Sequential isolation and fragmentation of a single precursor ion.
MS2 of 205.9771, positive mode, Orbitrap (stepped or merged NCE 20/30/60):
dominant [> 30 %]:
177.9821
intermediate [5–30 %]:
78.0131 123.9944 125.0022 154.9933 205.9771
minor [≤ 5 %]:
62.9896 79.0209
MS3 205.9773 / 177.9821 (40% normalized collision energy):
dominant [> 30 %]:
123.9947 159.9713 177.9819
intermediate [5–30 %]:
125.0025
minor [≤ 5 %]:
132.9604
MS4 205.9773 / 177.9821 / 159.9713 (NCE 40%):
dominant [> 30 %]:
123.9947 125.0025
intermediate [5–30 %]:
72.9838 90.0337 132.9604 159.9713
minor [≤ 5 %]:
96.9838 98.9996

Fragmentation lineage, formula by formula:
C7H6Cl2NO2+, minus CO gives C6H6Cl2NO+, minus H2O gives C6H4Cl2N+
1. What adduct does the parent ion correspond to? [M+H]+
2. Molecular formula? C7H5Cl2NO2
3. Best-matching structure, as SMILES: O=C(O)Cc1ncc(Cl)cc1Cl
